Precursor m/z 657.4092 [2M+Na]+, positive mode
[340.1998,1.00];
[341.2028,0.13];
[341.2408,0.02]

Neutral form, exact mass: 317.2103. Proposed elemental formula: C18H27N3O2. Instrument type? Bruker timsTOF Pro 2. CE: 40 eV. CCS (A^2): 267.8.
